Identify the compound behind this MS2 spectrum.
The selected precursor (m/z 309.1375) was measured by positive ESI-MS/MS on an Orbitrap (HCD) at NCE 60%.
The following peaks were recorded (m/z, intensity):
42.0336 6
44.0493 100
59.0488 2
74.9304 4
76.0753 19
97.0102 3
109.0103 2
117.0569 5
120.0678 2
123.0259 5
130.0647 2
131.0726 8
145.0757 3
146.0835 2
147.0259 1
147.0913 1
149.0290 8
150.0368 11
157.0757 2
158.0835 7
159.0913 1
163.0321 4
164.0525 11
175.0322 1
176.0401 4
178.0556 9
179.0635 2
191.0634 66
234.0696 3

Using [M+H]+, the arithmetic 309.1375 - 1.0073 gives 308.1302 Da for M.
Searched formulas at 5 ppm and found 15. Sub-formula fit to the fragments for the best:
C14H20N4O2S -1.5 ppm, 99%
C8H19F3N4O5 -1.7 ppm, 69%
C11H18F2N4O4 +2.0 ppm, 50%
C16H21ClN2O2 +3.5 ppm, 55%
C15H21N2O3P +4.0 ppm, 55%
Going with C14H20N4O2S here - most fragments fit it, -1.5 ppm off, RDBE 7.
Fragment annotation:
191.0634 C10H11N2S+, loss of C4H10N2O2
178.0556 C9H10N2S+, loss of C5H11N2O2
176.0401 C9H8N2S+, loss of C5H13N2O2
163.0321 C8H7N2S+, loss of C6H14N2O2
76.0753 C3H10NO+, loss of C11H11N3OS
44.0493 C2H6N+, loss of C12H15N3O2S
42.0336 C2H4N+, loss of C12H17N3O2S
Compound: 3-(2-methoxyethyl)-1-{2-[5-(1-methyl-1H-pyrazol-4-yl)thiophen-2-yl]ethyl}urea. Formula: C14H20N4O2S. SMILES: COCCNC(=O)NCCc1ccc(-c2cnn(C)c2)s1.
